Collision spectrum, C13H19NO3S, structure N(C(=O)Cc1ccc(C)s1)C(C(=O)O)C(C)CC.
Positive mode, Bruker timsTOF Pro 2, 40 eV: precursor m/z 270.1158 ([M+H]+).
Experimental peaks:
tall (30-100%): 86.097 [C5H12N+]	111.027 [C6H7S+]
medium (5-30%): 113.022 [C5H5O3+]
short (0-5%): 77.040 [C6H5+]	78.047 [C6H6+]
